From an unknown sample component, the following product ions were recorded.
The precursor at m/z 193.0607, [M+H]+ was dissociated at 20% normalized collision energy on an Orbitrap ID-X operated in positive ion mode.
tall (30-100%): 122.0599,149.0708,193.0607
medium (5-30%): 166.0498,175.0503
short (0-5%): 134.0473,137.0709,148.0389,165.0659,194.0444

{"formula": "C9H8N2O3", "groups": "carboxylic acid, methoxy, pyridine, pyrazole", "smiles": "n1cc(C(=O)O)c2ccc(OC)cn12"}
